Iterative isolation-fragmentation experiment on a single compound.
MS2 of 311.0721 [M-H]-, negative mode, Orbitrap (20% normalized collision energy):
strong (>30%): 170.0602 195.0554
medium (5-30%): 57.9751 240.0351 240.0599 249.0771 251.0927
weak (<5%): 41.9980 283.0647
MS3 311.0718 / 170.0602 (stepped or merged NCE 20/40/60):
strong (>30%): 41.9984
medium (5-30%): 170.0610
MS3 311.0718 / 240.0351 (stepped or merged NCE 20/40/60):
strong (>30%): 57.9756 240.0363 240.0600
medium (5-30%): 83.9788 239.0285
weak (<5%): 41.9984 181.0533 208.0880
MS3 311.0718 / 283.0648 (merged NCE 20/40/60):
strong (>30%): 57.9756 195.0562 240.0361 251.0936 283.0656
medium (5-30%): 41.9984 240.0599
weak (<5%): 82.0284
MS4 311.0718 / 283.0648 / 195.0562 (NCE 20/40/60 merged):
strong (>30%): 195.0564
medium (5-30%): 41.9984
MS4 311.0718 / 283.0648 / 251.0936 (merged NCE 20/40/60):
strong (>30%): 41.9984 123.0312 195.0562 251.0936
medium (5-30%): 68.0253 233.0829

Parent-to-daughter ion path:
C14H11N6OS-, minus C3H3N5S gives C11H8NO-
C14H11N6OS-, minus N2 gives C14H11N4OS-, minus S gives C14H11N4O-
Assigned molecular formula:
C14H12N6OS
Give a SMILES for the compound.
Cn1nnc(NC(=S)NC(=O)c2ccc3ccccc3c2)n1
